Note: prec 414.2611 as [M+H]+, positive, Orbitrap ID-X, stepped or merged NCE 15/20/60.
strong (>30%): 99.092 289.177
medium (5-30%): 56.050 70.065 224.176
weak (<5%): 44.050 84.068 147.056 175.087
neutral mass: 413.2539
formula: C21H31N7O2
smiles: C1CCCC(NC(=O)N2CCN(Cc3nnnn3-c3ccc(OCC)cc3)CC2)C1
